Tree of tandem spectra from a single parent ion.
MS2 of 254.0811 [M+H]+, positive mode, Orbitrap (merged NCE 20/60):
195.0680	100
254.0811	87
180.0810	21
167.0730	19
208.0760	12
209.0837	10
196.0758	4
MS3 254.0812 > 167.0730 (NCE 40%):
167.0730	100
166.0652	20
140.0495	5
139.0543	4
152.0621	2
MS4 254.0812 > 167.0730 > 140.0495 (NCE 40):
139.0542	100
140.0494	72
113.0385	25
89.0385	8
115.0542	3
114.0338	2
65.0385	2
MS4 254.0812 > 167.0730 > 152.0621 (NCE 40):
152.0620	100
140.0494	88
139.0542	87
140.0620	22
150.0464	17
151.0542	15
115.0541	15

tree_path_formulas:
C15H12NO3+ -(C3H3O3)-> C12H9N+ -(C2H3)-> C10H6N+
C15H12NO3+ -(C3H3O3)-> C12H9N+ -(HN)-> C12H8+
1. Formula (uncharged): C15H11NO3
2. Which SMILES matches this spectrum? O=C(O)Cn1c2ccccc2c(=O)c2ccccc21
3. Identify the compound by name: Cridanimod
